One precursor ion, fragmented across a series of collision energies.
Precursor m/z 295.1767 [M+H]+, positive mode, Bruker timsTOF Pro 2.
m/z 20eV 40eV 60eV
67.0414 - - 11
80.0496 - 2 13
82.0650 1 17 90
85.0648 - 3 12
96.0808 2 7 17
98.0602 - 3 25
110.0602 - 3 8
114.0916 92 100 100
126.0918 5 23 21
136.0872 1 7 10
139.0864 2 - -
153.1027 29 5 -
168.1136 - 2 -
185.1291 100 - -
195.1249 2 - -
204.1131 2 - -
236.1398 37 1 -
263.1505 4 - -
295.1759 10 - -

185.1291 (C9H17N2O2+) rules the low-energy spectrum, and 114.0916 (C6H12NO+) rules the high-energy one.
Q: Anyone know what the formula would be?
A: C14H22N4O3
Q: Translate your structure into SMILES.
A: CNC(=O)C1(COC)CCCN1Cc1noc(C2CC2)n1
Q: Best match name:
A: 1-[(5-cyclopropyl-1,2,4-oxadiazol-3-yl)methyl]-2-(methoxymethyl)-N-methylpyrrolidine-2-carboxamide
